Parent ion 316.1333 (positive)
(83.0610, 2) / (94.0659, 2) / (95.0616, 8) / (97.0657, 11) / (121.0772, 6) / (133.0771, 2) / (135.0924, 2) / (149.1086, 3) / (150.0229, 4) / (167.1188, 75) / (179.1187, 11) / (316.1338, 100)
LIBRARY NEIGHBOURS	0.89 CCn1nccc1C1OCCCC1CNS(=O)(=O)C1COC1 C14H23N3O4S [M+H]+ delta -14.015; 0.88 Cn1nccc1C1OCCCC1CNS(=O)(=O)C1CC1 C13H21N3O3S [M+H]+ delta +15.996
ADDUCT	[M+H]+
FORMULA	C13H21N3O4S
SMILES	n1(C)nccc1C1OCCCC1CNS(=O)(=O)C1COC1
INSTRUMENT	Bruker timsTOF Pro 2
COLLISION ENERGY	20/40/60 eV combined
